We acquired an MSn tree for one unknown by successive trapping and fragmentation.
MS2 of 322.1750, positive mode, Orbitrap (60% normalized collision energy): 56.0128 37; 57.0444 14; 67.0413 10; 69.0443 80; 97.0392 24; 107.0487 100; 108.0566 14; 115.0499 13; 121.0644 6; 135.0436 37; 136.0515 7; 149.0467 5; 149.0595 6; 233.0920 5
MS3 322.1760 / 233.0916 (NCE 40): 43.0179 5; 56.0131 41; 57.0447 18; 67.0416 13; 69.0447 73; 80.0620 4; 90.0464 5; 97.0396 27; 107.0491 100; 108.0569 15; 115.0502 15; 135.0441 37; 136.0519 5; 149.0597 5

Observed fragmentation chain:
C16H24N3O4+, minus C4H11NO gives C12H13N2O3+
Q: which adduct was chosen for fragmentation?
[M+H]+
Which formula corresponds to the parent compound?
C16H23N3O4
Structure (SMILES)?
COc1cc(CNC(C)(C)CO)ccc1OCc1nc(C)no1
